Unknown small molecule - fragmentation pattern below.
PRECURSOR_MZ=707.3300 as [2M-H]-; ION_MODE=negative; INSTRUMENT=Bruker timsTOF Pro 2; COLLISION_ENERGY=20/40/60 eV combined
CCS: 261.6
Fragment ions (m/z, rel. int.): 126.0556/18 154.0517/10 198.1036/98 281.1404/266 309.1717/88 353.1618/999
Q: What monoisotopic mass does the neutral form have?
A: 354.1692
Q: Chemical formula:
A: C19H22N4O3
Q: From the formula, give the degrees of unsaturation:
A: 11
Q: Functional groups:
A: carboxylic acid; amide; tertiary amine; benzene ring; pyrrolidine; pyrazole
Q: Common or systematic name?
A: 1-{[(3-cyclopropyl-1-phenyl-1H-pyrazol-5-yl)carbamoyl]methyl}pyrrolidine-2-carboxylic acid
Q: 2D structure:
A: O=C(CN1CCCC1C(=O)O)Nc1cc(C2CC2)nn1-c1ccccc1
